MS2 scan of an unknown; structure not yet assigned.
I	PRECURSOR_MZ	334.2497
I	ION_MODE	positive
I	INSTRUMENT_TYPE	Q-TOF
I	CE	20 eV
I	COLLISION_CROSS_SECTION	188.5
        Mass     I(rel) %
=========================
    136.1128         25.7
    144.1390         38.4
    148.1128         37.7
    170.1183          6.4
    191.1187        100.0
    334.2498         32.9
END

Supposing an [M+H]+ ion, M works out to 334.2497 - 1.0073 = 333.2424 Da.
Filtering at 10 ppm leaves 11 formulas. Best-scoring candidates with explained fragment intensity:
C19H31N3O2 +2.4 ppm, 100%
C12H28FN9O +7.0 ppm, 31%
C24H31N -9.7 ppm, 30%
m/z 170.1183 -> C9H16NO2+ (from C19H31N3O2); no match within C12H28FN9O.
Fragment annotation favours C19H31N3O2, with a +2.4 ppm error and RDBE of 6.
Consistent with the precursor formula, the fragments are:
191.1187 C11H15N2O+, loss of C8H17NO
170.1183 C9H16NO2+, loss of C10H16N2
148.1128 C10H14N+, loss of C9H18N2O2
144.1390 C8H18NO+, loss of C11H14N2O
136.1128 C9H14N+, loss of C10H18N2O2
The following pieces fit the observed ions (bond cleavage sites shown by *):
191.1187 *C(=O)NCc1ccc(C)cc1N(C)C
170.1183 *C(=O)N1CCC(CC)(CO)CC1
148.1128 *Cc1ccc(C)cc1N(C)C
144.1390 *N1CCC(CC)(CO)CC1
Final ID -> CCC1(CO)CCN(C(=O)NCc2ccc(C)cc2N(C)C)CC1 | C19H31N3O2
